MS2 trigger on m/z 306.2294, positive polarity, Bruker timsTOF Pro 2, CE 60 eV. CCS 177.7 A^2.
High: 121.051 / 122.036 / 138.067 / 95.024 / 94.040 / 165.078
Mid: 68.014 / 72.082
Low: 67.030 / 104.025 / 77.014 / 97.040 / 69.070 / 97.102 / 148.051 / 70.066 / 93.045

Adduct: [M+H]+
Formula: C16H27N5O
Fragments: 165.078 C7H9N4O+; 122.036 C5H4N3O+; 121.051 C5H5N4+; 94.040 C4H4N3+; 72.082 C4H10N+
Smiles: CN(C)CCN(CC1CCCCC1)C(=O)c1cncnc1N
Name: 4-amino-N-(cyclohexylmethyl)-N-[2-(dimethylamino)ethyl]pyrimidine-5-carboxamide
